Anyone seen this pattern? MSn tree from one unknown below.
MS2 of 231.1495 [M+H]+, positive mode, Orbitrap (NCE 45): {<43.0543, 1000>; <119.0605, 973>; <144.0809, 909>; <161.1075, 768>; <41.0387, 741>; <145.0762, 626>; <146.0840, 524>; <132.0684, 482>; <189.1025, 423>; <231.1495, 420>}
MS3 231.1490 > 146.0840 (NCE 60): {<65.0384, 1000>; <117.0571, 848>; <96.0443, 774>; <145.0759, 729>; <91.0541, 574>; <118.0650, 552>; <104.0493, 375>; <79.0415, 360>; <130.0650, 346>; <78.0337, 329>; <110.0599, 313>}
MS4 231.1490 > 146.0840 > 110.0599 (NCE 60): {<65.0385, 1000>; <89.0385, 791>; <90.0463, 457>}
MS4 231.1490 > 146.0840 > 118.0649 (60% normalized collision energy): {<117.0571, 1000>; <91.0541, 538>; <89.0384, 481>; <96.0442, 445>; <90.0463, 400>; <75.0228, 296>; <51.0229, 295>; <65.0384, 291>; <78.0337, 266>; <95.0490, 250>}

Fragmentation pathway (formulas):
C14H19N2O+ -(C5H9O)-> C9H10N2+ -(CH2N)-> C8H8N+
1. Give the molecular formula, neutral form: C14H18N2O
2. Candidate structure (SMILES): CC(C)C(=O)c1c(C(C)C)nn2ccccc12
3. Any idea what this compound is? ibudilast
